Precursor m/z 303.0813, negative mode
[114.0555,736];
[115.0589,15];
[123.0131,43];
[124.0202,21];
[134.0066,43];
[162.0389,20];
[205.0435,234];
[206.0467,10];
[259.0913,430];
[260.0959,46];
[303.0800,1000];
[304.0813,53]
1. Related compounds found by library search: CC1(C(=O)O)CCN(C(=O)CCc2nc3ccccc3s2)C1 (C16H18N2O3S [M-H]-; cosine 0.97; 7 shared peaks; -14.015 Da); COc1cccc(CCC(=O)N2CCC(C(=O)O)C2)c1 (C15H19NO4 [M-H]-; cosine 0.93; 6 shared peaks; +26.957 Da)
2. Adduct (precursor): [M-H]-
3. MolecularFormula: C15H16N2O3S
4. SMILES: O=C(O)C1CCN(C(=O)CCc2nc3ccccc3s2)C1
5. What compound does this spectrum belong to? 1-[3-(1,3-benzothiazol-2-yl)propanoyl]pyrrolidine-3-carboxylic acid
6. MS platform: Bruker timsTOF Pro 2
7. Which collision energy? 20 eV
8. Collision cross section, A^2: 188.7
